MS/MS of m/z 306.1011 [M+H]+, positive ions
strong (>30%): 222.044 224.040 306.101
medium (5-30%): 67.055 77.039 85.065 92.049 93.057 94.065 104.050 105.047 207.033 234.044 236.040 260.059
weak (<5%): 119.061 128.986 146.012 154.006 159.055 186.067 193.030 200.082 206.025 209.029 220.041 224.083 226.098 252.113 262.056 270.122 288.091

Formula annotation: C15H16ClN3O2
Functional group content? benzene ring, aryl chloride
Structure, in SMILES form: O=c1c(Cl)c(NCC2CCCO2)cnn1-c1ccccc1
Instrument: Bruker timsTOF Pro 2
Energy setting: 40 eV
Collision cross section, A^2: 169.1
